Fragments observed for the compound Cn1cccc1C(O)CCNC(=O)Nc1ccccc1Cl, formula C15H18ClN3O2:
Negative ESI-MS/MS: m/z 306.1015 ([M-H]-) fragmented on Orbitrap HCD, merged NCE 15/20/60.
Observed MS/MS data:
+++ above 30% of base peak:
41.998 [CNO-]	44.014 [CH2NO-]	122.060 [C7H8NO-]	126.011	179.082 [C9H11N2O2-]
++ 5-30%:
66.034 [C4H4N-]	90.034 [C6H4N-]
+ below 5%:
41.003 [C2HO-]
